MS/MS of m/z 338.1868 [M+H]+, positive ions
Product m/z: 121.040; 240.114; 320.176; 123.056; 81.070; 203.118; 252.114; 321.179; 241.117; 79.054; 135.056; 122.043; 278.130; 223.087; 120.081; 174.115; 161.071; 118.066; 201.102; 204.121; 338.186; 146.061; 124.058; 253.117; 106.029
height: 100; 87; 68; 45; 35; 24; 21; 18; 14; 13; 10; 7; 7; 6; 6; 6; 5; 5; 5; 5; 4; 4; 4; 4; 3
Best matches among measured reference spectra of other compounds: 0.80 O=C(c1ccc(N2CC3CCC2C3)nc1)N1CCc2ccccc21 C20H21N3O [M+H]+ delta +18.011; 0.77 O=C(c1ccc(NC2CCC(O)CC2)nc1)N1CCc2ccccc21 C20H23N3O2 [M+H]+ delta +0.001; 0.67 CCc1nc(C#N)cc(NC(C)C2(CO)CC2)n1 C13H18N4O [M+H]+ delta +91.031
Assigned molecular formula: C20H23N3O2
What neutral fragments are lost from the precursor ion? H2O (water) to 320.176
Assigned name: 2-{[5-(2,3-dihydro-1H-indole-1-carbonyl)pyridin-2-yl]amino}cyclohexan-1-ol
Enter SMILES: O=C(c1ccc(NC2CCCCC2O)nc1)N1CCc2ccccc21
Instrument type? Bruker timsTOF Pro 2
Which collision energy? 40 eV
Collision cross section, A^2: 188.8
